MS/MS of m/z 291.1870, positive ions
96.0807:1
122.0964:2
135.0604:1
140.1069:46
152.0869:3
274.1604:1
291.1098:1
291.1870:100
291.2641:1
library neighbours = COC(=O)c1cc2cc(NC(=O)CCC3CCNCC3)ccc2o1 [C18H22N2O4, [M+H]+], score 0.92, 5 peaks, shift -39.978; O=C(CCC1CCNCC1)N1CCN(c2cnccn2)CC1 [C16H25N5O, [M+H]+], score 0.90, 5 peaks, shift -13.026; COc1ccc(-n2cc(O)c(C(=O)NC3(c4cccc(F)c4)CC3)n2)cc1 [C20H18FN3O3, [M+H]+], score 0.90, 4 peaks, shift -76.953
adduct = [M+H]+
formula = C17H23FN2O
smiles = c1cc(F)cc(C2CC2NC(=O)CCC2CCNCC2)c1
name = N-[2-(3-fluorophenyl)cyclopropyl]-3-(piperidin-4-yl)propanamide
instrument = Orbitrap ID-X
collision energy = NCE 20%
